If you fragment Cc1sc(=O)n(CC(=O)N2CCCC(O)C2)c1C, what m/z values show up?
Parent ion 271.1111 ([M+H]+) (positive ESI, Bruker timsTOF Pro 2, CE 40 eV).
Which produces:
high (>30%): m/z 114.0375 142.0324
mid (5-30%): m/z 87.0267
low (<5%): m/z 84.0810 102.0920
Ion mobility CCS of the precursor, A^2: 157.6
